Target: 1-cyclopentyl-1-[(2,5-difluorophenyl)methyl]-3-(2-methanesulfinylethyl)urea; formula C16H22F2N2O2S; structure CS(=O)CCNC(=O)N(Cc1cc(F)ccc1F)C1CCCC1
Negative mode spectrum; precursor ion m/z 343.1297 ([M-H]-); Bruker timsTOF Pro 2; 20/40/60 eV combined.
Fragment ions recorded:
93.015/23 C6H2F-
110.061/8 C6H8NO-
113.021/24 C6H3F2-
163.031/28 C8H4FN2O-
205.114/7 C12H14FN2-
231.130/3 C14H16FN2-
233.110/100 C13H14FN2O-
254.053/26 C11H11FN2O2S-
295.129/8 C15H20FN2OS-
323.123/9 C16H20FN2O2S-
